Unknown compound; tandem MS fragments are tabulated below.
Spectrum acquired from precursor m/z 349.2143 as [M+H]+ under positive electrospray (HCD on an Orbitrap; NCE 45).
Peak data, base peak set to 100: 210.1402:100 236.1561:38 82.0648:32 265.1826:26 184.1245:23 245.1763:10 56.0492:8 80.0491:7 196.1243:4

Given [M+H]+, one obtains M = 349.2143 - 1.0073 = 348.2070 Da.
Of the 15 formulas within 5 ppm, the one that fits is C17H25FN6O (-1.0 ppm, RDBE 8).
Explained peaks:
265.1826 C14H22FN4+, loss of C3H4N2O
245.1763 C14H21N4+, loss of C3H5FN2O
236.1561 C13H19FN3+, loss of C4H7N3O
210.1402 C11H17FN3+, loss of C6H9N3O
184.1245 C9H15FN3+, loss of C8H11N3O
82.0648 C5H8N+, loss of C12H18FN5O
56.0492 C3H6N+, loss of C14H20FN5O
The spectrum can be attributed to 2-tert-butyl-5-fluoro-4-methyl-6-{4-[(5-methyl-1,2,4-oxadiazol-3-yl)methyl]piperazin-1-yl}pyrimidine, C17H25FN6O, Cc1nc(CN2CCN(c3nc(C(C)(C)C)nc(C)c3F)CC2)no1.
